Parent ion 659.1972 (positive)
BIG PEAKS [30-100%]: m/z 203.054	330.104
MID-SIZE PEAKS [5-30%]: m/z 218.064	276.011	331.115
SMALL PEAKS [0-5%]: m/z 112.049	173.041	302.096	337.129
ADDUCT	[2M+H]+
FORMULA	C15H15N5O2S
PRECURSOR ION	C30H31N10O4S2+
FRAGMENTS	218.064 C12H12NOS+
NAME	N-{[4-(4-methoxyphenyl)thiophen-2-yl]methyl}-2-(1H-1,2,3,4-tetrazol-1-yl)acetamide
SMILES	COc1ccc(-c2csc(CNC(=O)Cn3cnnn3)c2)cc1
INSTRUMENT	Bruker timsTOF Pro 2
COLLISION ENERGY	stepped 20/40/60 eV
CCS	235.7
